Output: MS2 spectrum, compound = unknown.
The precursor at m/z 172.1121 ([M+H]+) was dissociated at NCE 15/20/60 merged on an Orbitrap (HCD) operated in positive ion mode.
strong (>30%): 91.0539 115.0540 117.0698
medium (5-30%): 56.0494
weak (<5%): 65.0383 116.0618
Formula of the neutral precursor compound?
C12H13N
Can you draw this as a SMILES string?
C#CCNC1CCc2ccccc21
Identity:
rasagiline
